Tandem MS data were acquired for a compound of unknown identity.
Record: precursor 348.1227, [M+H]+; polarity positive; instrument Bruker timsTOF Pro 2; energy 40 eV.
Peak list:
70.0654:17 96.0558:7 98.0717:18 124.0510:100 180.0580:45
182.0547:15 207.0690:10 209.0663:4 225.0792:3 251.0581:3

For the [M+H]+ case the neutral comes to 348.1227 - 1.0073 = 347.1154 Da.
Formula: C16H18ClN5O2, +1.5 ppm, RDBE 10 (one of 75 candidates at 10 ppm).
Fragment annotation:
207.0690 C11H12ClN2+, loss of C5H7N3O2
180.0580 C10H11ClN+, loss of C6H8N4O2
124.0510 C5H6N3O+, loss of C11H13ClN2O
98.0717 C4H8N3+, loss of C12H11ClN2O2
70.0654 C4H8N+, loss of C12H11ClN4O2
Candidate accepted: Cn1ccc(NC(=O)NC2CCCN(c3ccccc3Cl)C2=O)n1, C16H18ClN5O2.
